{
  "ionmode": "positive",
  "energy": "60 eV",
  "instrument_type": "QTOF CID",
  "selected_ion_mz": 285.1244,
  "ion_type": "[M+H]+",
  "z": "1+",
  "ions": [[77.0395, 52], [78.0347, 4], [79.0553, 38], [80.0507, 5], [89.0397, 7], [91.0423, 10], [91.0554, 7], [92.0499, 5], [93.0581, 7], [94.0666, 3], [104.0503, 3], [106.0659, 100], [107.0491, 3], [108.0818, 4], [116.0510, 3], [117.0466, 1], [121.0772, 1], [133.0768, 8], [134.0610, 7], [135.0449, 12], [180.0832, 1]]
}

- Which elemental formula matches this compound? C16H16N2O3
- Elucidated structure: Cc1ccc(C(=O)NCc2cccc(C(=O)O)c2)c(C)n1
